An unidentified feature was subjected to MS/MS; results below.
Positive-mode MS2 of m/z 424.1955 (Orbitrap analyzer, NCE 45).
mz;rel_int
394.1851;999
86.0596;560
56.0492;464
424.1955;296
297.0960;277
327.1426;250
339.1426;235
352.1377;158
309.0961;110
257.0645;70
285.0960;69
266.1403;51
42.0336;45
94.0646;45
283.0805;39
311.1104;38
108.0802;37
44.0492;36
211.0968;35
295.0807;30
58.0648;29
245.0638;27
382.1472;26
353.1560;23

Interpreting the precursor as [M+H]+ gives M = 424.1955 - 1.0073, i.e. 423.1882 Da.
Mass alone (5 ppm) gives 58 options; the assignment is C20H24F3N5O2, error 0.0 ppm, RDBE 10.
Subformula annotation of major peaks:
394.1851 C19H23F3N5O+, loss of formaldehyde (CH2O)
327.1426 C15H18F3N4O+, loss of C5H7NO
297.0960 C13H12F3N4O+, loss of C7H13NO
86.0596 C4H8NO+, loss of C16H17F3N4O
56.0492 C3H6N+, loss of C17H19F3N4O2
Substructures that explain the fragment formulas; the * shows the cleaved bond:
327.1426 *C1C(*)C1c1cc(-c2cnc(N)c(OC(F)(F)F)c2)nn1C(C)C
297.0960 *C(*)c1cc(-c2cnc(N)c(OC(F)(F)F)c2)nn1C(C)C
The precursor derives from DLK-IN-1 (C20H24F3N5O2), SMILES CC(C)n1nc(-c2cnc(N)c(OC(F)(F)F)c2)cc1C1C2CN(C3COC3)CC21.
